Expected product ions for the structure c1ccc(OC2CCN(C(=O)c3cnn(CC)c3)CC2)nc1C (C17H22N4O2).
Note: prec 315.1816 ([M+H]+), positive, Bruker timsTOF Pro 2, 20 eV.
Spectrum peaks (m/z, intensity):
123.056:100
206.129:81
110.060:5
315.180:3
Ion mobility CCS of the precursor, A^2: 173.8
